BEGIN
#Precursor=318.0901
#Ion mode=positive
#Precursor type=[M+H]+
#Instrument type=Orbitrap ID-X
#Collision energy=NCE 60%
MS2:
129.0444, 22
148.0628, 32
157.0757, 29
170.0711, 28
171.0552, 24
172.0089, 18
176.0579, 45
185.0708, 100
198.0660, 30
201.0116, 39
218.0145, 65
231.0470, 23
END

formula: C15H15N3O3S
smiles: O(C)C(=O)C(C)Sc1nc2c([nH]c3ccccc32)c(=O)n1C
